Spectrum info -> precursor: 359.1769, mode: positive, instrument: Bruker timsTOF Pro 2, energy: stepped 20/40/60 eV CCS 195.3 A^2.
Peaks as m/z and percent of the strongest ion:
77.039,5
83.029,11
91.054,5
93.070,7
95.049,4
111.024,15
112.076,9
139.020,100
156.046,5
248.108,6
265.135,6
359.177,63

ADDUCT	[M+H]+
FORMULA	C20H23FN2O3
NAME	N-[6-(2-fluoro-5-hydroxybenzoyl)-6-azaspiro[3.4]octan-2-yl]spiro[2.2]pentane-1-carboxamide
SMILES	O=C(NC1CC2(CCN(C(=O)c3cc(O)ccc3F)C2)C1)C1CC12CC2
